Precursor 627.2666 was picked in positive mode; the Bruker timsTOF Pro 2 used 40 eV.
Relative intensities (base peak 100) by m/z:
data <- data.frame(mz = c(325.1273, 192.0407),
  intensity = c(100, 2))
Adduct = [2M+Na]+
Neutral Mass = 302.1379
Formula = C15H18N4O3
Fragments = 325.1273 C15H18N4NaO3+
Smiles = C#CC(CC)(CC)NC(=O)Cn1c(=O)c(C#N)cn(C)c1=O
